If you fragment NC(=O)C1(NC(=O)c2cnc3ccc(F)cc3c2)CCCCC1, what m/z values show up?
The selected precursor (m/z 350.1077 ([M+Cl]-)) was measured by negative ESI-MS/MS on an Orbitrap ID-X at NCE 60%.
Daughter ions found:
strong (>30%): 41.998 146.041
medium (5-30%): 167.083
